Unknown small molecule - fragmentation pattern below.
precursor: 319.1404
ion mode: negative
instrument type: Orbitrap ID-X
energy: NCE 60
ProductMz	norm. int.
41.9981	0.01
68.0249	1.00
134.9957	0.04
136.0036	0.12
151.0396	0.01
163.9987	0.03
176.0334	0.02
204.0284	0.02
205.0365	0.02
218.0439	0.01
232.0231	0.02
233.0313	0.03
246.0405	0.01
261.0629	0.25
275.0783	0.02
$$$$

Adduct [M-H]- -> M = 319.1404 + 1.0073 = 320.1477 Da
For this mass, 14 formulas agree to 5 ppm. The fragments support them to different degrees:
C10H21ClN8O2 +0.2 ppm, 97%
C9H21N8O3P +0.8 ppm, 79%
C13H22F2N4OS -1.8 ppm, 95%
C16H21FN4S +1.8 ppm, 64%
C15H20N4O4 -2.4 ppm, 99%
With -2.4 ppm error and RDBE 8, C15H20N4O4 fits the fragments better than the alternatives.
Product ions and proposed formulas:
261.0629 C11H9N4O4-, loss of C4H10
68.0249 C2H2N3-, loss of C13H17NO4
Cleavage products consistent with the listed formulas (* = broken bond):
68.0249 *n1cnnc1
Structure: CCOc1cc(C(=O)Nn2cnnc2)cc(OCC)c1OCC (C15H20N4O4).
